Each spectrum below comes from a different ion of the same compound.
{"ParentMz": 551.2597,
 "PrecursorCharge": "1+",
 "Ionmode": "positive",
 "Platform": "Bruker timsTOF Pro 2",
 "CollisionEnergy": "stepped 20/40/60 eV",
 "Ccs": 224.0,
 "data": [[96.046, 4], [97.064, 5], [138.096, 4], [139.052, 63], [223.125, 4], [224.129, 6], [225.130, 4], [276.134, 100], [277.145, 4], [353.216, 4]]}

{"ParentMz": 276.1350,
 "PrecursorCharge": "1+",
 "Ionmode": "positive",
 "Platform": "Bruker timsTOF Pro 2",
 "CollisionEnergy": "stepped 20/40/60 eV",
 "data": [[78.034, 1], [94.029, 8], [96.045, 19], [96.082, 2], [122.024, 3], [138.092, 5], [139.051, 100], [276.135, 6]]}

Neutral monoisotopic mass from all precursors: 275.1262 from 551.2597 as [2M+H]+, 275.1277 from 276.1350 as [M+H]+.
formula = C14H17N3O3
fragments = from the [2M+H]+ precursor, 276.134 C14H18N3O3+, 139.052 C6H7N2O2+
smiles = Cc1noc(C)c1C(C)(C)NC(=O)c1cncc(O)c1
